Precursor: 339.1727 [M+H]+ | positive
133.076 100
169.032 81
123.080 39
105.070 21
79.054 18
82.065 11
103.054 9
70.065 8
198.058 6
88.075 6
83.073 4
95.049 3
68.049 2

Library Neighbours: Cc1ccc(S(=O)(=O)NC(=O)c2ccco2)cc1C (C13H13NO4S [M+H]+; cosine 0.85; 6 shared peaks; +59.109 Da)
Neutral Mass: 338.1664
Formula: C17H26N2O3S
Groups: alcohol, tertiary amine, sulfonamide, benzene ring, piperidine, pyrrolidine
Smiles: CCc1ccc(S(=O)(=O)N2CCC(N3CCC(O)C3)CC2)cc1
Instrument: Orbitrap ID-X
Collision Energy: 60% (normalized)
